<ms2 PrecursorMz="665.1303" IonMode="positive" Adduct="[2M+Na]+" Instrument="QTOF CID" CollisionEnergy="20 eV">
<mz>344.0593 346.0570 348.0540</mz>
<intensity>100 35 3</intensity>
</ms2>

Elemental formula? C15H16ClN3OS. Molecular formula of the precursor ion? C30H32Cl2N6NaO2S2+. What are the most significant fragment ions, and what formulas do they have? 344.0593 C15H16ClN3NaOS+.
